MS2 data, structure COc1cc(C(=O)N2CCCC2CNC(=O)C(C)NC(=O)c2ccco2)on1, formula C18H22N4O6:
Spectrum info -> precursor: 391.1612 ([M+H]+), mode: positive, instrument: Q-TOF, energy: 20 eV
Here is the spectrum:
| m/z | rel. int. |
|---|---|
| 391.163 | 4 |
| 373.151 | 2 |
| 226.119 | 100 |
| 209.093 | 36 |
| 166.050 | 8 |
| 138.056 | 13 |
